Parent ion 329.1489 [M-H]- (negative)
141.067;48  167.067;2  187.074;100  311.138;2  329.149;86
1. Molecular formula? C16H21F3N2O2
2. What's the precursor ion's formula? C16H20F3N2O2-
3. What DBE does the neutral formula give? 6
4. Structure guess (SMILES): CC(C)(CNC(=O)C(C)(C)c1cccc(C(F)(F)F)c1)C(N)=O
5. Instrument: Bruker timsTOF Pro 2
6. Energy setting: 20 eV
7. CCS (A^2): 176.3
